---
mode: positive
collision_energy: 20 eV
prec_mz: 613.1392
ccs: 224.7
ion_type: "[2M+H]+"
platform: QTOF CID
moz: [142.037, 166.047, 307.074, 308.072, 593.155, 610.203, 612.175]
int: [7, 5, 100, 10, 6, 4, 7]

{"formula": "C12H13F3N2O2S", "fragments": "166.047 C6H7F3NO+", "smiles": "Cc1ccc(C(=O)NC2CC(=O)N(CC(F)(F)F)C2)s1", "name": "5-methyl-N-[5-oxo-1-(2,2,2-trifluoroethyl)pyrrolidin-3-yl]thiophene-2-carboxamide"}
